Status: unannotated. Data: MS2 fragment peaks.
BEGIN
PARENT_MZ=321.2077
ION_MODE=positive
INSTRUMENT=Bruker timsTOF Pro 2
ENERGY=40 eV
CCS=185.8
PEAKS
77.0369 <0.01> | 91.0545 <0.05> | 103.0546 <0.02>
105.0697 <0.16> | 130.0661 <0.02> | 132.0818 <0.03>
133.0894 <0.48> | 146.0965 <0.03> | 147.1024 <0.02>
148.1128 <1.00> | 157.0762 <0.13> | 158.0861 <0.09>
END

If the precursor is [M+H]+, then M = 321.2077 - 1.0073 = 320.2004 Da.
Tolerance 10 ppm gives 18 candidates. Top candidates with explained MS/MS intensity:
C20H24N4 +1.0 ppm, 98%
C10H22F2N10 +2.3 ppm, 94%
C17H25FN4O -2.5 ppm, 98%
C17H28N4S -9.5 ppm, 98%
Result: C20H24N4 (+1.0 ppm, RDBE 11). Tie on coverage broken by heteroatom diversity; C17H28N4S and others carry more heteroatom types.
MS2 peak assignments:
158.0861 C10H10N2+, loss of C10H15N2
157.0762 C10H9N2+, loss of C10H16N2
148.1128 C10H14N+, loss of C10H11N3
133.0894 C9H11N+, loss of C11H14N3
105.0697 C8H9+, loss of C12H16N4
Fragments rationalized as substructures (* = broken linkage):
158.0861 *Cc1ccc(-n2ccnc2)cc1
157.0762 *Cc1ccc(-n2ccnc2)cc1
148.1128 *C(CN(C)C)c1ccccc1
105.0697 *CC(*)c1ccccc1
Pretty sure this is CN(C)CC(NCc1ccc(-n2ccnc2)cc1)c1ccccc1 - formula checks out as C20H24N4.
